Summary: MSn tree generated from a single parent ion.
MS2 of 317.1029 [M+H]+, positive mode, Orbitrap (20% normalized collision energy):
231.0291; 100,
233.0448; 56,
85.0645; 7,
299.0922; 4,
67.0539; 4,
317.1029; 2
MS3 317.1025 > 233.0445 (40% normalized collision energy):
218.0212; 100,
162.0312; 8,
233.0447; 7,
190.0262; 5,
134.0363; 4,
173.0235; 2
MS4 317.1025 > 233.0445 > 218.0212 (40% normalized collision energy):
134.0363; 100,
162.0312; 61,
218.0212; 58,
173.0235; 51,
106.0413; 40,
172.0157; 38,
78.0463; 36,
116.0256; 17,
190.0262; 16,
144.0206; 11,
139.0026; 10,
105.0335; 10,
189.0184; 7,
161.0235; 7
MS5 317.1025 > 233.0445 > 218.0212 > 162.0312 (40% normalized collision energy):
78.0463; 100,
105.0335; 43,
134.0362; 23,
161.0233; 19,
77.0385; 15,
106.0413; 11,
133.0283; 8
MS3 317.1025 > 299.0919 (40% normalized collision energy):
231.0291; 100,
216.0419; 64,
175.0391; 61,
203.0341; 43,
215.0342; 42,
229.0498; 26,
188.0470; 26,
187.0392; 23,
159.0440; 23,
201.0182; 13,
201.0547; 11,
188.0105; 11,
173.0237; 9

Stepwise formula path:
C17H17O6+ -(C5H8O)-> C12H9O5+ -(CH3)-> C11H6O5+ -(C2O2)-> C9H6O3+
C17H17O6+ -(H2O)-> C17H15O5+
formula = C17H16O6
np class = Shikimates and Phenylpropanoids / Coumarins / Furocoumarins
smiles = C=C(C)C(O)COc1c2ccoc2c(OC)c2oc(=O)ccc12
name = Apaensin
reported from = Angelica dahurica
